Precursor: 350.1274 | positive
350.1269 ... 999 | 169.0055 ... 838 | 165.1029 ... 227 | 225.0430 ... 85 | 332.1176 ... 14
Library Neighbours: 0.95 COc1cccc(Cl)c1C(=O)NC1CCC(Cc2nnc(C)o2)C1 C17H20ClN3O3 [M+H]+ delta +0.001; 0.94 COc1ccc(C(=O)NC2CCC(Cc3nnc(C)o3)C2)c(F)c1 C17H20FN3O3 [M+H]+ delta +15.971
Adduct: [M+H]+
Candidate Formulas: C14H23NO7S (+1.7 ppm), C15H19N5O3S (-2.1 ppm), C17H20ClN3O3 (+2.3 ppm), C18H15N5O3 (+7.5 ppm); 81 CHNOPSFCl formulas within 10 ppm
Formula: C17H20ClN3O3
Groups: amide; methoxy; benzene ring; aryl chloride
Smiles: O(C)c1ccc(Cl)cc1C(=O)NC1CCC(Cc2nnc(C)o2)C1
Instrument: Bruker timsTOF Pro 2
Collision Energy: 20 eV
Ccs: 176.5
